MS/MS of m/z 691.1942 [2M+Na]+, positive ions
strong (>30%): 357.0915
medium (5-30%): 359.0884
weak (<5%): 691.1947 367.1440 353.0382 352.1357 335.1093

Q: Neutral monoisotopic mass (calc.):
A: 334.1021
Q: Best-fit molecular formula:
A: C13H22N2O4S2
Q: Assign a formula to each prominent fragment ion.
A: 357.0915 C13H22N2NaO4S2+
Q: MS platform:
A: Bruker timsTOF Pro 2
Q: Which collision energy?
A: 20 eV
Q: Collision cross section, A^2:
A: 256.0
